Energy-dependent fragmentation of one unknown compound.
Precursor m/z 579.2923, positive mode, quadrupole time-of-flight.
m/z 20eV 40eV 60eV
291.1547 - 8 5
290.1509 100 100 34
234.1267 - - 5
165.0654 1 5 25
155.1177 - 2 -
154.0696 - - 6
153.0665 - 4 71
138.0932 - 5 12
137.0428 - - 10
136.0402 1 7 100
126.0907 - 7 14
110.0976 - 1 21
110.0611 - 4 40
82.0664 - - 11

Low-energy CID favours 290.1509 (C15H20N3O3+), whereas high-energy CID favours 136.0402 (C7H6NO2+).
adduct: [2M+H]+
fragments: 290.1509 C15H20N3O3+; 153.0665 C7H9N2O2+; 138.0932 C8H12NO+; 136.0402 C7H6NO2+; 126.0907 C7H12NO+; 110.0976 C7H12N+; 110.0611 C6H8NO+; 82.0664 C5H8N+
formula: C15H19N3O3
smiles: CCc1noc(CC)c1CNC(=O)c1ccc(O)nc1C
